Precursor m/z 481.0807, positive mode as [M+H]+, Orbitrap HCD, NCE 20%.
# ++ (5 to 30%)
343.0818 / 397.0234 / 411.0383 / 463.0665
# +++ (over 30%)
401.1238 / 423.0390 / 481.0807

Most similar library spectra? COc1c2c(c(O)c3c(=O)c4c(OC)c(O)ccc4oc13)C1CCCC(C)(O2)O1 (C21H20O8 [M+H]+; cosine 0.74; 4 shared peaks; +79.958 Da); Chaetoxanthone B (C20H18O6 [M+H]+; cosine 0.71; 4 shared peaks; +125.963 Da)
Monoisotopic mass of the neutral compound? 480.0726
What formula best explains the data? C21H20O11S
Compound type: Organoheterocyclic compounds > Benzopyrans > 1-benzopyrans
Compound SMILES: COc1c2c(c(O)c3c(=O)c4c(OC)c(OS(=O)(=O)O)ccc4oc13)C1CCCC(C)(O2)O1
